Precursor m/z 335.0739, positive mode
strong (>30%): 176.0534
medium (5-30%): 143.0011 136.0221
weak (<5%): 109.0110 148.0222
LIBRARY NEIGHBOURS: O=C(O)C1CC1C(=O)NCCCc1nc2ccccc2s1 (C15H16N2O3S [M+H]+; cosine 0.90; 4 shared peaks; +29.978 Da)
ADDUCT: [M+H]+
FORMULA: C15H15ClN4OS
FRAGMENTS: 176.0534 C10H10NS+; 143.0011 C5H4ClN2O+; 136.0221 C7H6NS+
GROUPS: amide; benzene ring; pyrazole; thiazole; aryl chloride
NAME: N-[2-(1,3-benzothiazol-2-yl)propan-2-yl]-4-chloro-1-methyl-1H-pyrazole-3-carboxamide
SMILES: Cn1cc(Cl)c(C(=O)NC(C)(C)c2nc3ccccc3s2)n1
INSTRUMENT: Bruker timsTOF Pro 2
COLLISION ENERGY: 40 eV
